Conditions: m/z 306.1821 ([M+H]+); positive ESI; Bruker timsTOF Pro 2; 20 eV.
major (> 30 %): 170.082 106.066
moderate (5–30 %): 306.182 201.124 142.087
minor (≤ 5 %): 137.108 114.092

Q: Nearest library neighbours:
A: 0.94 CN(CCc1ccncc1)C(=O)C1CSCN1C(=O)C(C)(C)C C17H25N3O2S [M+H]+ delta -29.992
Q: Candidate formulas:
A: C14H28NO4P (-2.5 ppm), C16H23N3O3 (+2.9 ppm), C14H20FN7 (-5.2 ppm); 16 CHNOPSFCl formulas within 10 ppm
Q: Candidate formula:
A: C16H23N3O3
Q: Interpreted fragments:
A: 201.124 C9H17N2O3+, 170.082 C8H12NO3+, 142.087 C7H12NO2+, 114.092 C6H12NO+, 106.066 C7H8N+
Q: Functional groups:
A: amide, lactam, alcohol, pyridine
Q: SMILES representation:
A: CN(CCc1ccncc1)C(=O)CN1CCCCC(O)C1=O
